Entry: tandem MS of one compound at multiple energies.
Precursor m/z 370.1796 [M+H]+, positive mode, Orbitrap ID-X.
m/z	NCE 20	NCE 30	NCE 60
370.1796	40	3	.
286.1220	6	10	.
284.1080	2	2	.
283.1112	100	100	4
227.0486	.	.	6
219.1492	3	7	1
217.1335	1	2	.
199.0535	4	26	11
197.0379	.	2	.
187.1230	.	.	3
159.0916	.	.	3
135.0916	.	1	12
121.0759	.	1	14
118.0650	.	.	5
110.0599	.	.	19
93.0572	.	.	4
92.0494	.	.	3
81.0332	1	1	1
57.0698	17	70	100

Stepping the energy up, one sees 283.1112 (C13H19N2O3S+) lose its lead to 57.0698 (C4H9+).
1. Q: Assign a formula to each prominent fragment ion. 283.1112 C13H19N2O3S+, 199.0535 C8H11N2O2S+, 135.0916 C8H11N2+, 121.0759 C7H9N2+, 110.0599 C6H8NO+, 57.0698 C4H9+
2. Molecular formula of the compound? C17H27N3O4S
3. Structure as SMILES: CC(C)(C)C(=O)N(CCS(=O)(=O)N1CCOCC1)Cc1ccccn1
